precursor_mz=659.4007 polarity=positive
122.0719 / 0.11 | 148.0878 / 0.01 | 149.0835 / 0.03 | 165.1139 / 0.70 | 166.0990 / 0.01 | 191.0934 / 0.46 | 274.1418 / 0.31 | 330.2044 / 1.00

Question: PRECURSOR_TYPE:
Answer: [2M+H]+
Question: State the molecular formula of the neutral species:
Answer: C16H23N7O
Question: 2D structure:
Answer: CC(C)(C)n1cc(NC(=O)N2CCN(c3ncccn3)CC2)cn1
Question: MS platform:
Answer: Bruker timsTOF Pro 2
Question: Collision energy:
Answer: 20/40/60 eV combined
Question: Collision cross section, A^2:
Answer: 267.0
